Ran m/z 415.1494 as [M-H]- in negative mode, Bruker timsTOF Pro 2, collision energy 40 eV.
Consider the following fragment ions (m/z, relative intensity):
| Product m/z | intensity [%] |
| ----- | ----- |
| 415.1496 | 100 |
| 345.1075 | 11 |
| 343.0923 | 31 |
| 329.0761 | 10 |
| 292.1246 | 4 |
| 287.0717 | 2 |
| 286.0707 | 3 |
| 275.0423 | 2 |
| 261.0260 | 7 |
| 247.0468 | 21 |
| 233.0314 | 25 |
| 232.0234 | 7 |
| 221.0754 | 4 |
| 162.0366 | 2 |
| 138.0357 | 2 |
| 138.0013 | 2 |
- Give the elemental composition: C22H25FN2O3S
- Enter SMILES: Cc1cc(NC(=O)c2cccc(F)c2)sc1C(=O)N(C)C1C2CCOC2C1(C)C
